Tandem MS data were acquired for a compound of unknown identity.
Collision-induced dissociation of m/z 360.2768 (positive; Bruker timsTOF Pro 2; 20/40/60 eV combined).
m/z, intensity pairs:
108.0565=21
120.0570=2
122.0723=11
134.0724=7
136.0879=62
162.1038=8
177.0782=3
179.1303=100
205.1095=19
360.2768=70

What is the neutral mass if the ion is [M+H]+? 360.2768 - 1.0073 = 359.2695 Da.
10 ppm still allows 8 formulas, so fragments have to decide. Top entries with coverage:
C18H38N3O2P -1.8 ppm, 52%
C20H33N5O +2.8 ppm, 100%
C19H37NO5 +6.5 ppm, 52%
Fragment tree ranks C20H33N5O first (+2.8 ppm, RDBE 7).
Observed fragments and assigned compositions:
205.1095 C10H13N4O+, loss of C10H21N
179.1303 C9H15N4+, loss of C11H19NO
162.1038 C9H12N3+, loss of C11H22N2O
136.0879 C7H10N3+, loss of C13H24N2O
134.0724 C7H8N3+, loss of C13H26N2O
122.0723 C6H8N3+, loss of C14H26N2O
108.0565 C5H6N3+, loss of C15H28N2O
Final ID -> CCCCC1CCC(NC(=O)N2CCCN(c3cccnn3)CC2)CC1 | C20H33N5O
